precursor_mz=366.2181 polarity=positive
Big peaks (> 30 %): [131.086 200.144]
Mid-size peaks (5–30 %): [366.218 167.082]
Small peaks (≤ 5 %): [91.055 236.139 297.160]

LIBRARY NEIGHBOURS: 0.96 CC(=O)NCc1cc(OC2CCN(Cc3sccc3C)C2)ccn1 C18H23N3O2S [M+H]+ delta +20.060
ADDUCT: [M+H]+
NEUTRAL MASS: 365.2103
CANDIDATE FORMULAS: C22H27N3O2 (+1.4 ppm), C19H28FN3O3 (-1.8 ppm), C14H28F5N3O2 (+1.8 ppm), C17H27F4N3O (+4.9 ppm), C27H27N (-9.7 ppm); 35 CHNOPSFCl formulas within 10 ppm
FORMULA: C22H27N3O2
FRAGMENTS: 200.144 C14H18N+, 167.082 C8H11N2O2+, 131.086 C10H11+
SMILES: C1CN(CC(C)=Cc2ccccc2)CC1Oc1ccnc(CNC(C)=O)c1
INSTRUMENT: Bruker timsTOF Pro 2
COLLISION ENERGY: 20 eV
CCS: 187.7
